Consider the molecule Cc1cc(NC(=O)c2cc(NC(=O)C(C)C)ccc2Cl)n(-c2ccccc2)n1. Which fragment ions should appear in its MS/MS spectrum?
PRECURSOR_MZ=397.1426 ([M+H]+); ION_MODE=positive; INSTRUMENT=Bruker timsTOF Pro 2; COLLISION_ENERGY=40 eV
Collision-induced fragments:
       m/e    Abund %
  224.0481        100
  196.0530          7
  154.0060          6
  126.0110          3
  175.0873          3
  397.1440          3
